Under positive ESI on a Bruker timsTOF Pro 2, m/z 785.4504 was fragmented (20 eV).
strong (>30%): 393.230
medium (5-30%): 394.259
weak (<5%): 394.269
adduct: [2M+H]+
formula: C23H28N4O2
fragments: 393.230 C23H29N4O2+
